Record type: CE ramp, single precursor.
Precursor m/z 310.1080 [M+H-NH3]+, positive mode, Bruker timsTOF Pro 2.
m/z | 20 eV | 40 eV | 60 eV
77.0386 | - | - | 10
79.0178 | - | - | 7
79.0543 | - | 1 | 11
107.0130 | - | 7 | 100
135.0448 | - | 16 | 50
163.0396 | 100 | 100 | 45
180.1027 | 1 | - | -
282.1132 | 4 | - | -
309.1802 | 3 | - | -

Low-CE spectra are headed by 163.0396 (C9H7O3+); high-CE spectra are headed by 107.0130 (C6H3O2+).
- Which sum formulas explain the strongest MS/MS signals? 163.0396 C9H7O3+; 135.0448 C8H7O2+; 107.0130 C6H3O2+; 79.0543 C6H7+; 77.0386 C6H5+
- Molecular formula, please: C18H18N2O4
- Output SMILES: NC(=O)C(Cc1ccccc1)NC(=O)c1ccc2c(c1)OCCO2
- Compound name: 2-[(2,3-dihydro-1,4-benzodioxin-6-yl)formamido]-3-phenylpropanamide
